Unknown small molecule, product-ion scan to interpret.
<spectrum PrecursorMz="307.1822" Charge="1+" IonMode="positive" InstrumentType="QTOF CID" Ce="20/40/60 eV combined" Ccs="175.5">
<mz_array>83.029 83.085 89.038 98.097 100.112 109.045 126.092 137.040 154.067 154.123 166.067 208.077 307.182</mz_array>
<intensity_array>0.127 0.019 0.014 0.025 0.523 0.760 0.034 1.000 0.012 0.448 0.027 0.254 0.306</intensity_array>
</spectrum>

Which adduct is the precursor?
[M+H]+
What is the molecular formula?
C17H23FN2O2
Structure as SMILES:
Cc1ccc(F)cc1C(=O)NCCC(=O)N1CCCCCC1
